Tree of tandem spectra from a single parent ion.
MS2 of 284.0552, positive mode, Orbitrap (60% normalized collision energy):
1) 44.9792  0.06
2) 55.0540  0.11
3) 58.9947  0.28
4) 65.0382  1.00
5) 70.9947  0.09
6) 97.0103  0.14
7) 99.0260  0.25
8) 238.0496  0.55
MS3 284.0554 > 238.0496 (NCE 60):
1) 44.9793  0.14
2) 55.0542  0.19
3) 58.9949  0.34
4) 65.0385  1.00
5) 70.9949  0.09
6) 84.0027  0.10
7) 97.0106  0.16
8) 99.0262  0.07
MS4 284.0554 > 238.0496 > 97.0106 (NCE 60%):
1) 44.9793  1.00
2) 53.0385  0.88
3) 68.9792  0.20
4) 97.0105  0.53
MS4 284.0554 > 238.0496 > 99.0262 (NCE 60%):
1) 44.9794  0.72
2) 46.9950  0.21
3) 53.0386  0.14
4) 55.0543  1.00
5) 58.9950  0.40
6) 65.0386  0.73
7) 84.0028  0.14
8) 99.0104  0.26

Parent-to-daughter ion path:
C13H12F2NO2S+ -(CH2O2)-> C12H10F2NS+
1. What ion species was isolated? [M+H]+
2. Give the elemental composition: C13H11F2NO2S
3. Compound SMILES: c1sc(-c2c(F)cccc2F)nc1C(C)(C)C(=O)O
